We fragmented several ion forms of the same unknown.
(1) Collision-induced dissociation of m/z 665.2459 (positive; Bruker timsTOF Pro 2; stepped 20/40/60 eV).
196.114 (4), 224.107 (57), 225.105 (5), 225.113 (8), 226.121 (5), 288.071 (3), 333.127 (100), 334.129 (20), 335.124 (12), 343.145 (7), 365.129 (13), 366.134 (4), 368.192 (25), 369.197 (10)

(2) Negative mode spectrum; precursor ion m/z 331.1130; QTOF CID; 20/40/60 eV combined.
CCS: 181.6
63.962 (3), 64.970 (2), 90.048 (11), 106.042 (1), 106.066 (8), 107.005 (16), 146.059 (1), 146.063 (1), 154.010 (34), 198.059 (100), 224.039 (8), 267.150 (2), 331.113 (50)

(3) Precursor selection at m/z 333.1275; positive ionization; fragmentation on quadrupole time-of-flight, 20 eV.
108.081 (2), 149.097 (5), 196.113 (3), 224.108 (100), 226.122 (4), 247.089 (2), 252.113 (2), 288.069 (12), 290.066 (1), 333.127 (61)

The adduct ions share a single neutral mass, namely 332.1193 from 665.2459 as [2M+H]+; 332.1203 from 331.1130 as [M-H]-; 332.1202 from 333.1275 as [M+H]+.
Q: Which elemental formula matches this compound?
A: C17H20N2O3S
Q: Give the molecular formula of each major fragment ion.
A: from the [M-H]- precursor, 198.059 C9H12NO2S-, 154.010 C7H6O2S-, 107.005 C2H5NO2S-, 106.066 C7H8N-, 90.048 C7H6-
Q: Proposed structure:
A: CCNS(=O)(=O)c1ccc(CC(=O)Nc2ccccc2C)cc1
